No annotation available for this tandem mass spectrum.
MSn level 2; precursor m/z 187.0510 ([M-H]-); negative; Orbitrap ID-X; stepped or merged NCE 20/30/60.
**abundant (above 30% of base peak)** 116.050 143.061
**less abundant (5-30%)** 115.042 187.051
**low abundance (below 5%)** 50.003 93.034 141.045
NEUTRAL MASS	188.0586
PRECURSOR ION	C10H7N2O2-
NEUTRAL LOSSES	CO2 (carbon dioxide) to 143.061
FORMULA	C10H8N2O2
SMILES	c1(C(=O)O)ccccc1-c1cn[nH]c1
NAME	2-(1H-pyrazol-4-yl)benzoic acid
